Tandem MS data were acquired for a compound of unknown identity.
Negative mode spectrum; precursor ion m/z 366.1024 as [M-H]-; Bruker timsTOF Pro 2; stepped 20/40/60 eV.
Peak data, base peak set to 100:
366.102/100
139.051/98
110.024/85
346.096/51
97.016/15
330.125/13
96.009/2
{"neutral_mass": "367.1099", "fragments": "346.096 C17H17ClN3O3-, 139.051 C6H7N2O2-, 110.024 C5H4NO2-", "neutral_losses": "FH (hydrogen fluoride) to 346.096", "formula": "C17H19ClFN3O3", "rdbe": "9", "smiles": "CC(C)(CNC(=O)N1CC2C(=O)NC(=O)C2C1)c1c(F)cccc1Cl"}
